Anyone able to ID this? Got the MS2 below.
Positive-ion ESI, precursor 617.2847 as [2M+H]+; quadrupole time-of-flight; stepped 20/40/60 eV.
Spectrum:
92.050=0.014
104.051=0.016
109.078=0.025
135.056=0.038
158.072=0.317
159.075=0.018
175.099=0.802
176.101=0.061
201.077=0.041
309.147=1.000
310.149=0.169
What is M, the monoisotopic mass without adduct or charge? 308.1386
Precursor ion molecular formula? C32H33N12O2+
Label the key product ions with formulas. 309.147 C16H17N6O+; 201.077 C10H9N4O+; 175.099 C9H11N4+; 158.072 C9H8N3+; 135.056 C7H7N2O+
What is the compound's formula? C16H16N6O
Which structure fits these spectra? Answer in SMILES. O=C(NCc1cccnc1)NCc1nc(-c2ccccc2)n[nH]1
